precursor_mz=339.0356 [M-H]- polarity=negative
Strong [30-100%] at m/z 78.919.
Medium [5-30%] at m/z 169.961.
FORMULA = C14H17BrN2O3
DIAGNOSTIC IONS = 78.919 = bromide
SMILES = C(=O)(O)CN1CCC(C(=O)Nc2ccc(Br)cc2)CC1
INSTRUMENT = Bruker timsTOF Pro 2
COLLISION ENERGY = 60 eV
CCS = 171.9
